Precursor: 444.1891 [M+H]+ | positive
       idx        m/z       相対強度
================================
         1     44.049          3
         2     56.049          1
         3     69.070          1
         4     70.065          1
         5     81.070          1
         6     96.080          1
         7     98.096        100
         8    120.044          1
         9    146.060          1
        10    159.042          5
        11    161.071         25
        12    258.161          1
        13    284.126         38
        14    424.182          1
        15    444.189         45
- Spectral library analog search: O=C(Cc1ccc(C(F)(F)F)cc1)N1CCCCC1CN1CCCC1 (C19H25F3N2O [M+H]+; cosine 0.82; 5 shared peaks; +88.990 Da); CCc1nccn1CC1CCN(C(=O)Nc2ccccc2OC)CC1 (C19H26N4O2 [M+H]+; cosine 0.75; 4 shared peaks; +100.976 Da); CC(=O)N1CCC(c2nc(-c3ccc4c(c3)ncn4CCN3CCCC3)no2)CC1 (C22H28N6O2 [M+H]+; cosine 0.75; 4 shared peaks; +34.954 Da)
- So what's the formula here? C24H24F3N3O2
- Note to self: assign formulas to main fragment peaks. 284.126 C15H17F3NO+, 161.071 C9H9N2O+, 159.042 C8H6F3+, 98.096 C6H12N+
- Structural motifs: amide; benzene ring; piperidine; pyrimidine; trifluoromethyl
- What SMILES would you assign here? Cc1nc2ccccc2c(=O)n1CC1CCN(C(=O)Cc2cccc(C(F)(F)F)c2)CC1
- MS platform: Orbitrap ID-X
- Collision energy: stepped or merged NCE 20/30/60
